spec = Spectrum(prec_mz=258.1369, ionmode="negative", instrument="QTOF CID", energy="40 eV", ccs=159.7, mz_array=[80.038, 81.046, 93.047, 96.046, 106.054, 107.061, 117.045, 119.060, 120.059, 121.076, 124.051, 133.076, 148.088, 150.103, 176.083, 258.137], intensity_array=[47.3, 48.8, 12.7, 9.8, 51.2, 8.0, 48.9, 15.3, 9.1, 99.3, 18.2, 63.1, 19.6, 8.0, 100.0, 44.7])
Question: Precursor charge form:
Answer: [M-H]-
Question: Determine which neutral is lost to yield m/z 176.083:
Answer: C4H6N2
Question: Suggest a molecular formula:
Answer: C13H17N5O
Question: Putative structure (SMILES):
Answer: Cn1nccc1C(=O)N1CCCC(c2ncc[nH]2)C1
